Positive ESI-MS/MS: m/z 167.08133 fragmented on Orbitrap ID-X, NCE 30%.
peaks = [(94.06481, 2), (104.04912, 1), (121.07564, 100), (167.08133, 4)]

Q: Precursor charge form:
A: [M+H]+
Q: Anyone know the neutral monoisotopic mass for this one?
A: 166.0742
Q: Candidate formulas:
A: C8H10N2O2 (-1.0 ppm)
Q: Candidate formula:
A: C8H10N2O2
Q: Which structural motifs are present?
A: carboxylic acid, imidazole
Q: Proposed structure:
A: O=C(O)C1CCCc2[nH]cnc21
